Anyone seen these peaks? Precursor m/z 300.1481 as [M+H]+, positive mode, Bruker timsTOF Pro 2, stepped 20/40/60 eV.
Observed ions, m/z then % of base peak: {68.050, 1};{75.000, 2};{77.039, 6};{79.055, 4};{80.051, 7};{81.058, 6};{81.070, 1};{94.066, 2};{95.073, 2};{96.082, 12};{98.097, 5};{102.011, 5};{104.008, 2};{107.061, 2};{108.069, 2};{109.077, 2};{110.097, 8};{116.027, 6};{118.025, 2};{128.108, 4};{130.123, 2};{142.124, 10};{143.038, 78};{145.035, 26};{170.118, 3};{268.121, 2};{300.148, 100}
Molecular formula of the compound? C14H22ClN3O2
Predicted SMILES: COCC1CCN(C(=O)Cn2nc(C)c(Cl)c2C)CC1
